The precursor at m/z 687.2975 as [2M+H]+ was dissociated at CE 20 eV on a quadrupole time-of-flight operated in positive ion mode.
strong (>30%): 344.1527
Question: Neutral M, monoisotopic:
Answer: 343.1445
Question: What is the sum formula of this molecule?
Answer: C17H18FN5O2
